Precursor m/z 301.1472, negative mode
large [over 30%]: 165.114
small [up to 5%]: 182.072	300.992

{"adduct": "[M-H]-", "formula": "C16H19FN4O", "rdbe": "9", "smiles": "Cc1nc(C2CCCCN2C(=O)Cc2ccccc2F)n[nH]1", "instrument": "Bruker timsTOF Pro 2", "collision_energy": "stepped 20/40/60 eV", "ccs": "183.9"}
